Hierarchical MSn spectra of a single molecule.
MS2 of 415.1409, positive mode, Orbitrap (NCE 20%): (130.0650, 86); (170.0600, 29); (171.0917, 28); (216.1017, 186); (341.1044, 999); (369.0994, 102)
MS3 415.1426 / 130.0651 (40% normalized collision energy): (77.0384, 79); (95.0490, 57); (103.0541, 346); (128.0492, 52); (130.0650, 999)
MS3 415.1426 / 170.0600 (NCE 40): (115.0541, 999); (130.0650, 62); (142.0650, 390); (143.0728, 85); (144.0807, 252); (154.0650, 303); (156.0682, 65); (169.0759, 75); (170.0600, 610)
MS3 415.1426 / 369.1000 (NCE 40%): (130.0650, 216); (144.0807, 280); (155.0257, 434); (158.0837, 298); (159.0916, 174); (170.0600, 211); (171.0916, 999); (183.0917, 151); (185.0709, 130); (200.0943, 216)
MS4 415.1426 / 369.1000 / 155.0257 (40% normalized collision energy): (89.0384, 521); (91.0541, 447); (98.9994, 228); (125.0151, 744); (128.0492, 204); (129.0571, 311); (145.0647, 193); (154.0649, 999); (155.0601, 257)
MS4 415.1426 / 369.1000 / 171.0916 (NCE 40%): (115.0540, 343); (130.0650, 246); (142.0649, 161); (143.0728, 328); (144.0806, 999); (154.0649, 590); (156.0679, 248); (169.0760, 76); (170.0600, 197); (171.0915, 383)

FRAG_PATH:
C22H24ClN2O4+, minus C13H16ClNO4 gives C9H8N+
C22H24ClN2O4+, minus C11H16ClNO3 gives C11H8NO+
C22H24ClN2O4+, minus C2H6O gives C20H18ClN2O3+, minus C12H10N2O2 gives C8H8ClO+
C22H24ClN2O4+, minus C2H6O gives C20H18ClN2O3+, minus C9H7ClO3 gives C11H11N2+
ADDUCT	[M+H]+
FORMULA	C22H23ClN2O4
SMILES	c12ccccc1c(CC(NC(=O)COc1ccc(Cl)c(C)c1)C(=O)OCC)c[nH]2
